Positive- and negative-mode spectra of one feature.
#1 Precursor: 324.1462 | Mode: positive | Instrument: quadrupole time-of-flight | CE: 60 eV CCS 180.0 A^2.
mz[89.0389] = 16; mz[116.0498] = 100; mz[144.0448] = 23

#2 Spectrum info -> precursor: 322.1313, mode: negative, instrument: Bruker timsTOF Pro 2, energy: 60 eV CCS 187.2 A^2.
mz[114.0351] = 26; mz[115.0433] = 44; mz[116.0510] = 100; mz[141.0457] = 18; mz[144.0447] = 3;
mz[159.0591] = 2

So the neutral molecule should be 323.1389 from 324.1462 as [M+H]+; 323.1386 from 322.1313 as [M-H]-.
formula	C17H17N5O2
fragments	from the [M-H]- precursor, 141.0457 C9H5N2-; 116.0510 C8H6N-; 115.0433 C8H5N-; 114.0351 C8H4N-
smiles	O=C1C(NC(=O)c2ccc3cc[nH]c3c2)CCN1c1cnn(C)c1
name	N-[1-(1-methyl-1H-pyrazol-4-yl)-2-oxopyrrolidin-3-yl]-1H-indole-6-carboxamide
